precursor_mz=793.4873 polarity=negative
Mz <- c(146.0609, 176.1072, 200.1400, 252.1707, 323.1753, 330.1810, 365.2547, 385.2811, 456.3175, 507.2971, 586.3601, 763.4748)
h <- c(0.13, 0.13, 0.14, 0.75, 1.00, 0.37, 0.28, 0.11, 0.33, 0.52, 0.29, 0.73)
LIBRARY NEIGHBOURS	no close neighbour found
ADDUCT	[M-H]-
FORMULA	C43H66N6O8
NEUTRAL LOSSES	CH2O (formaldehyde) to 763.4748
RDBE	14
GROUPS	ester, amide, alcohol, methoxy, tertiary amine, benzene ring
SMILES	CCN(CC)CCCCC(NC(=O)C(CC(C)C)NC(=O)C(C)NC(=O)C(Cc1ccccc1)NC(=O)c1ccc(C(C)(C)C)cc1)C(=O)NC(CO)C(=O)OC
INSTRUMENT	Orbitrap ID-X
COLLISION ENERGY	NCE 30
